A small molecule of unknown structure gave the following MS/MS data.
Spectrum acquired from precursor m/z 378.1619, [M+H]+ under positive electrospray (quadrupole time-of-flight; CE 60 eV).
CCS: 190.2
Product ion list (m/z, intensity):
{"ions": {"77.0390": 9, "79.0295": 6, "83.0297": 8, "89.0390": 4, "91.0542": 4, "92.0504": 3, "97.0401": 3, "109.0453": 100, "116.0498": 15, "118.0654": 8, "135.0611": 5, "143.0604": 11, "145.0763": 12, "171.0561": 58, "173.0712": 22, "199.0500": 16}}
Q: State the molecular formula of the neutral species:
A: C22H20FN3O2
Q: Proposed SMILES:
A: O=C(NC1(Cc2cccc(F)c2)CCC1)c1cccc(Oc2cnccn2)c1
